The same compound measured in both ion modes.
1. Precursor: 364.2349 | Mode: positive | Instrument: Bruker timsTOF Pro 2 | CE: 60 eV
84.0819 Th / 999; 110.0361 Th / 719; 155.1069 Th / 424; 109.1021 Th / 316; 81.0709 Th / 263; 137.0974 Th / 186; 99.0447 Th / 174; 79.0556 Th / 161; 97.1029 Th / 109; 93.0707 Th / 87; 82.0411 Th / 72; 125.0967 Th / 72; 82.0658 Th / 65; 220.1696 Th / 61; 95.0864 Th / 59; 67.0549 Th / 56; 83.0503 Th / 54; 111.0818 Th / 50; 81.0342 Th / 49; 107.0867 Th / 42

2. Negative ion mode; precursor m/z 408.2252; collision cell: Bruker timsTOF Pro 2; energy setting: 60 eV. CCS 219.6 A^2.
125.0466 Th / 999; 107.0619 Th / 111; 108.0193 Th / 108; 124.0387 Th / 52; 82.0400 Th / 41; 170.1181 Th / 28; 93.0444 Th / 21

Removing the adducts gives 363.2276 from 364.2349 as [M+H]+, 363.2270 from 408.2252 as [M+HCOO]-.
{"formula": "C18H29N5O3", "fragments": "from the [M+H]+ precursor, 155.1069 C9H15O2+, 110.0361 C4H4N3O+, 109.1021 C8H13+, 84.0819 C5H10N+, 81.0709 C6H9+", "smiles": "CCCC1CC(C(=O)N2CCC(n3cnc(C(N)=O)c3N)CC2)CCO1"}
